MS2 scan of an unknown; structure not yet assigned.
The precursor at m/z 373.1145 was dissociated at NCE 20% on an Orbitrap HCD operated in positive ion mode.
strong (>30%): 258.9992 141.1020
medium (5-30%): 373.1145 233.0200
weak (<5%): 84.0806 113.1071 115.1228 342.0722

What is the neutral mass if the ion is [M+H]+? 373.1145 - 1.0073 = 372.1072 Da.
Accurate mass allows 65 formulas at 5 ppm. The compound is C18H20N4OS2 (-1.7 ppm, 11 rings plus double bonds).
Working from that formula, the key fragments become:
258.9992 C12H7N2OS2+, loss of C6H14N2
233.0200 C11H9N2S2+, loss of C7H12N2O
141.1020 C7H13N2O+, loss of C11H8N2S2
113.1071 C6H13N2+, loss of C12H8N2OS2
84.0806 C5H10N+, loss of C13H11N3OS2; tetrahydropyridinium (piperidine type)
The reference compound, CNC1CCCN(C(=O)c2cc3sc(Nc4ccccc4)nc3s2)C1, has the formula C18H20N4OS2.
